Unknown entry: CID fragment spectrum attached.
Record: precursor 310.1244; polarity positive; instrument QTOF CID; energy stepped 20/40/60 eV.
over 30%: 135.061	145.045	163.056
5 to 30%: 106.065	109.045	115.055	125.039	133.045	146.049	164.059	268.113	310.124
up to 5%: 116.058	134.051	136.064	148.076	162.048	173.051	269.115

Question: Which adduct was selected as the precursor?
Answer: [M+H-NH3]+
Question: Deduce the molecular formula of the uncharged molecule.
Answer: C19H19FN2O2
Question: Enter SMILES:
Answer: NC(=O)CCN(C(=O)C1CC1c1cccc(F)c1)c1ccccc1
